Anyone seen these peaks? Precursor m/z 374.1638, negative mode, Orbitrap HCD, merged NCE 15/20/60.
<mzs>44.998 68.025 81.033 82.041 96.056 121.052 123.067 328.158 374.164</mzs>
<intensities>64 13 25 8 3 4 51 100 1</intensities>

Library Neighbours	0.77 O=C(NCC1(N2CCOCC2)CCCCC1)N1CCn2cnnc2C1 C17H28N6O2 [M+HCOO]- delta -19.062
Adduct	[M+HCOO]-
Neutral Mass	329.1652
Candidate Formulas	C17H20FN5O (+1.2 ppm), C14H21F2N5O2 (-2.2 ppm), C20H19N5 (+4.7 ppm), C13H28FNO5S (-4.9 ppm); 16 CHNOPSFCl formulas within 5 ppm
Formula	C17H20FN5O
Name	N-({1-[(4-fluorophenyl)methyl]cyclopropyl}methyl)-5H,6H,7H,8H-[1,2,4]triazolo[1,5-a]pyrazine-7-carboxamide
Smiles	c1(CC2(CNC(=O)N3CCn4ncnc4C3)CC2)ccc(F)cc1
